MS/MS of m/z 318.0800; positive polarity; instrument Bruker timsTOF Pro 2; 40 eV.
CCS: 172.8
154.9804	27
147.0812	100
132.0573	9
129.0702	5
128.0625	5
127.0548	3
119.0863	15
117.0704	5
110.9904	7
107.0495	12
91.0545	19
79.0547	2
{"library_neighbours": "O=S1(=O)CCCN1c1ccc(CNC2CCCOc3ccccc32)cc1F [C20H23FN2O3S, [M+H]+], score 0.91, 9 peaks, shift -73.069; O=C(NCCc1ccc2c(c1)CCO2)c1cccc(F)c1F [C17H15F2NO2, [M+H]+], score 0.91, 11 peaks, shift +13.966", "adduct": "[M+H]+", "candidate_formulas": "C9H21ClN3O3PS (-0.8 ppm), C11H18F3NO2S2 (-1.2 ppm), C16H15NO4S (+1.7 ppm), C13H17Cl2N3O2 (+9.3 ppm); 57 CHNOPSFCl formulas within 10 ppm", "formula": "C16H15NO4S", "diagnostic_ions": "107.0495 = hydroxybenzyl; 91.0545 = benzyl/tropylium", "rdbe": "10", "groups": "carboxylic acid; amide; benzene ring; thiophene", "smiles": "c1cc(C(=O)O)sc1C(=O)NCCc1ccc2c(c1)CCO2"}
